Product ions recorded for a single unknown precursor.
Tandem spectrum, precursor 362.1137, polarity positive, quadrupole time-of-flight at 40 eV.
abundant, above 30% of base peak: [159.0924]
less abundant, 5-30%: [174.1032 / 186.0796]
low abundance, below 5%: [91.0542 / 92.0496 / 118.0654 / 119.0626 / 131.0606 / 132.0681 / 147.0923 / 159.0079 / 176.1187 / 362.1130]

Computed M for [M+H]+: 362.1137 - 1.0073 = 361.1064
Formula: C18H17F2N3OS, +1.1 ppm, RDBE 11 (one of 99 candidates at 10 ppm).
Observed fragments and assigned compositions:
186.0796 C11H10N2O+, loss of C7H8F2NS
132.0681 C8H8N2+, loss of C10H10F2NOS
131.0606 C8H7N2+, loss of C10H11F2NOS
Taken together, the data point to CCn1c(CNC(=O)CSc2cc(F)ccc2F)nc2ccccc21 (C18H17F2N3OS).
